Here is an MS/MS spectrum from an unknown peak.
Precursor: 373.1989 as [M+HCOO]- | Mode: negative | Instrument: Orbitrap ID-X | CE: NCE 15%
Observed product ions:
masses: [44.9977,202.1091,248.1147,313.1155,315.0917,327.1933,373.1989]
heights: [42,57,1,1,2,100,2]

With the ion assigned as [M+HCOO]-, the free molecule has mass 373.1989 - 44.9982 = 328.2007.
12 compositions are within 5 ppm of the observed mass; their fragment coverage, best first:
C9H28N8O3S +0.6 ppm, 99%
C17H24N6O -1.4 ppm, 99%
C16H28N2O5 +2.7 ppm, 99%
C14H30F2N2O2S +3.3 ppm, 99%
Fragment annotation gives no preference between C17H24N6O and C16H28N2O5; C17H24N6O is the formula (-1.4 ppm, RDBE 9).
Annotated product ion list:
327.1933 C17H23N6O-, loss of formic acid from the adduct (CH2O2)
202.1091 C10H12N5-, loss of C8H13NO3
Portions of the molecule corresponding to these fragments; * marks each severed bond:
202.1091 *N1CCC(Nc2ccc3nccn3n2)C1
With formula C17H24N6O, the structure that explains the spectrum is CC1CCCC1NC(=O)N1CCC(Nc2ccc3nccn3n2)C1.
